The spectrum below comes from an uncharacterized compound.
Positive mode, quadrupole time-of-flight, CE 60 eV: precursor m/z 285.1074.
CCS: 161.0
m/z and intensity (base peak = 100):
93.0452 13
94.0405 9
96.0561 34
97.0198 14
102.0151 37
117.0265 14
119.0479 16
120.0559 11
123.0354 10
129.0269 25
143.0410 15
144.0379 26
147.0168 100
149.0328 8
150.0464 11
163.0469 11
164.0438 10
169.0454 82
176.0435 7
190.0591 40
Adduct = [M+H]+
Formula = C11H11F3N6
Smiles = Cc1nnc2n1CCN(c1nccc(C(F)(F)F)n1)C2
